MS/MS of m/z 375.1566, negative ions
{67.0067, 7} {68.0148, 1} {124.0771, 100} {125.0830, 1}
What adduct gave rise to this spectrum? [M-H]-. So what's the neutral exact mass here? 376.1634. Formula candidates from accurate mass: C20H28N2OS2 (-1.1 ppm), C19H24N2O6 (+1.2 ppm), C12H22ClFN10O (-3.1 ppm); 98 CHNOPSFCl formulas within 10 ppm. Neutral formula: C19H24N2O6. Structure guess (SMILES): COc1ccc(C(CC(=O)O)NC(=O)c2cc(C(C)(C)C)on2)c(OC)c1. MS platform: Bruker timsTOF Pro 2. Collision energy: 60 eV. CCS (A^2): 204.0.
